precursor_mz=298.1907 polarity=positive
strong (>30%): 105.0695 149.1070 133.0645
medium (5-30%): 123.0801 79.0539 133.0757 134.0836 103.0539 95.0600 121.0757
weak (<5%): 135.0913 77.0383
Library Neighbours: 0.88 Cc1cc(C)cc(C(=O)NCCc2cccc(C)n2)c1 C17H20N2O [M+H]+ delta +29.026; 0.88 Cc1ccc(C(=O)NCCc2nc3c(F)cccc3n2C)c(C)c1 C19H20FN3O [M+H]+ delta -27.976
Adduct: [M+H]+
Formula: C18H23N3O
Precursor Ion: C18H24N3O+
Smiles: c1(C)cn2c(n1)C(CNC(=O)c1cc(C)ccc1C)CCC2
Instrument: Orbitrap ID-X
Collision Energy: NCE 60%
